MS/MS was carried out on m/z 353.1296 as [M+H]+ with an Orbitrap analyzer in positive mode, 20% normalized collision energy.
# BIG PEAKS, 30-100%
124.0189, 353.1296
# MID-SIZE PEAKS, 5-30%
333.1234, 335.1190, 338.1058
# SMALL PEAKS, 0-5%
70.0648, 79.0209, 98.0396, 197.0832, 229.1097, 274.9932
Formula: C20H17FN2O3
Smiles: COc1ccc(OC)c(-c2ccc(NC(=O)c3ccncc3F)cc2)c1
Name: Synta66
